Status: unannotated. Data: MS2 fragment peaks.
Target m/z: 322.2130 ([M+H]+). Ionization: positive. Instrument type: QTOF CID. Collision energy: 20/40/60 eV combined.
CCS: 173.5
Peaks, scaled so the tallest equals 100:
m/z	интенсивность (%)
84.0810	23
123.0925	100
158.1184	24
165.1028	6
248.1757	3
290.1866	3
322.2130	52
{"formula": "C17H27N3O3", "smiles": "COC(=O)CC1CCCCN1C(=O)CCc1c(C)nn(C)c1C"}
